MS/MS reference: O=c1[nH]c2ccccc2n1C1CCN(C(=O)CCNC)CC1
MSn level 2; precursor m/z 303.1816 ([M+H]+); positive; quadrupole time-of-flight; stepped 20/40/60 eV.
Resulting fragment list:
+++ (over 30%):
218.130, 260.141, 303.182
++ (5 to 30%):
84.082, 126.092, 173.072
Ion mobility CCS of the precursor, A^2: 169.6
